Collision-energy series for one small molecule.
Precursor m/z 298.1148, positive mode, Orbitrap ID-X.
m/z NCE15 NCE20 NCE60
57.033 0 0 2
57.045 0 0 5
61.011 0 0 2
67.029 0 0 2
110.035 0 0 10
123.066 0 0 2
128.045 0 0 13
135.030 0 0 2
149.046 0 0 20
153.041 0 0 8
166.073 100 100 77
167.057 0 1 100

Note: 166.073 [C6H8N5O+] is the top peak at low CE, replaced by 167.057 [C6H7N4O2+] once the energy is high.
Adduct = [M+H]+
Fragments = 167.057 C6H7N4O2+; 166.073 C6H8N5O+; 149.046 C6H5N4O+
Formula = C11H15N5O5
Np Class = Carbohydrates; Nucleosides
Smiles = CNc1nc(=O)c2ncn(C3OC(CO)C(O)C3O)c2[nH]1
Name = N2-methyl-guanosine
